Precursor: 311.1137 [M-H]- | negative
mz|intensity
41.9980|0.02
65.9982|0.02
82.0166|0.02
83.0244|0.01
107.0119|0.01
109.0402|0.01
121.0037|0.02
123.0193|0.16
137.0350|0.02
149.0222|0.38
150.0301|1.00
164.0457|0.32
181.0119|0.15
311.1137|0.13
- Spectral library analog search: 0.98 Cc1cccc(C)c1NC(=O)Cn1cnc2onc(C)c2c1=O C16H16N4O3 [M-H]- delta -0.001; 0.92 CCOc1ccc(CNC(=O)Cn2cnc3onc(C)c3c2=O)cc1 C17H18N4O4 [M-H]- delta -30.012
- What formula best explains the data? C16H16N4O3
- Fragment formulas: 164.0457 C7H6N3O2-; 150.0301 C6H4N3O2-; 149.0222 C6H3N3O2-
- m/z 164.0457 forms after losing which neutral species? C9H9NO
- Structure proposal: O=c1c2c(C)noc2ncn1CC(=O)Nc1ccc(CC)cc1
- Proposed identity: N-(4-ETHYLPHENYL)-2-{3-METHYL-4-OXO-4H,5H-[1,2]OXAZOLO[5,4-D]PYRIMIDIN-5-YL}ACETAMIDE
- Instrument: Orbitrap ID-X
- Energy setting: 30% (normalized)
